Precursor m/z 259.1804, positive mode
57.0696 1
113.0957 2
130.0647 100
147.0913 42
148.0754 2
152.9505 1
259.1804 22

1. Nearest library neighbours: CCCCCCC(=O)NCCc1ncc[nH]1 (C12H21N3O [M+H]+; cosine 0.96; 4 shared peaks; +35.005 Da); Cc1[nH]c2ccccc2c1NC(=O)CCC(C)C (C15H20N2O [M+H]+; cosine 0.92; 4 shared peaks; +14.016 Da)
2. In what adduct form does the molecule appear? [M+H]+
3. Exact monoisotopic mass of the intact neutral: 258.1732
4. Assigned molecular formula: C16H22N2O
5. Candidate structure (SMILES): [nH]1c(C)c(NC(=O)CCC(C)(C)C)c2ccccc12
6. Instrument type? Orbitrap ID-X
7. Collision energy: NCE 20
